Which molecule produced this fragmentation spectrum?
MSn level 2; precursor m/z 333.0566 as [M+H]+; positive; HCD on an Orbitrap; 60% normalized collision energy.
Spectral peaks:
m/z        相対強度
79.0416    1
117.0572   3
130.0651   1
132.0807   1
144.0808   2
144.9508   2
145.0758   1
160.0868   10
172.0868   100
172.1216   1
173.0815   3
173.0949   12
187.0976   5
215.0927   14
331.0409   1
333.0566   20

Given [M+H]+, one obtains M = 333.0566 - 1.0073 = 332.0493 Da.
Within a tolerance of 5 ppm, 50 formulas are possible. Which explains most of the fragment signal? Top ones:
C14H13N4O2PS -1.1 ppm, 100%
C15H13ClN4OS -1.6 ppm, 100%
C12H11ClF2N4O3 +1.7 ppm, 98%
C11H11F2N4O4P +2.2 ppm, 98%
The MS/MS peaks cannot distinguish C15H13ClN4OS from C14H13N4O2PS. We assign C15H13ClN4OS (-1.6 ppm error, RDBE 11).
Explaining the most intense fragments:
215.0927 C11H11N4O+, loss of C4H3ClS
187.0976 C10H11N4+, loss of C5H3ClOS
173.0949 C10H11N3+, loss of C5H3ClNOS
172.0868 C10H10N3+, loss of C5H4ClNOS
160.0868 C9H10N3+, loss of C6H4ClNOS
The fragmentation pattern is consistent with c1cc(-c2cc(CNC(=O)c3ccc(Cl)s3)n(C)n2)ccn1, formula C15H13ClN4OS.
